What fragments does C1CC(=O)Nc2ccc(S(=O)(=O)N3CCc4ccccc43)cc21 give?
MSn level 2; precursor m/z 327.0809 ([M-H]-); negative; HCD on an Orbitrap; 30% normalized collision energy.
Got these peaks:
[327.0795,25.3 209.0144,68.3 161.0474,100.0 148.0393,8.4 145.0524,16.5 79.9568,9.1]
